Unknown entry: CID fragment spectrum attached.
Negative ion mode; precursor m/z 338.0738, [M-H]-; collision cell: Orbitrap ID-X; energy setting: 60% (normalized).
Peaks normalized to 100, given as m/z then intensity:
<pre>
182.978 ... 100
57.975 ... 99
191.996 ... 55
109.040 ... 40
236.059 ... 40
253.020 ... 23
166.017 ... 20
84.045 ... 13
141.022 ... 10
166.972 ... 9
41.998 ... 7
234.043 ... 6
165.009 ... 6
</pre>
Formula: C15H18ClN3O2S
Name: N-{[5-(butanoylamino)-2-chlorophenyl]carbamothioyl}cyclopropanecarboxamide
Smiles: CCCC(=O)Nc1ccc(Cl)c(NC(=S)NC(=O)C2CC2)c1
